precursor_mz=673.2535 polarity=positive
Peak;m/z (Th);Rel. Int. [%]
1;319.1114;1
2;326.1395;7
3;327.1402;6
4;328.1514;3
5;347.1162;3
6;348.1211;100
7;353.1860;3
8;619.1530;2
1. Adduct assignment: [2M+Na]+
2. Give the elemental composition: C19H19NO4
3. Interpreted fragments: 348.1211 C19H19NNaO4+
4. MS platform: Bruker timsTOF Pro 2
5. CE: 20 eV
6. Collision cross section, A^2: 253.5
